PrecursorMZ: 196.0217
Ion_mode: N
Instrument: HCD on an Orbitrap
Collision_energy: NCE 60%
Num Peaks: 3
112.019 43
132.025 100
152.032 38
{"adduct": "[M-H]-", "formula": "C9H5F2NO2", "smiles": "O=C(O)c1cc2c(F)cc(F)cc2[nH]1", "name": "4,6-Difluoroindole-2-carboxylic acid"}
